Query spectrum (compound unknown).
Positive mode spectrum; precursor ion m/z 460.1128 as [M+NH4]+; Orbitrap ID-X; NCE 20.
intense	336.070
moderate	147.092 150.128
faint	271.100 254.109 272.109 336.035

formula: C19H23ClN2O4S2
smiles: CCCS(=O)(=O)N1CCCc2cc(NS(=O)(=O)Cc3ccccc3Cl)ccc21
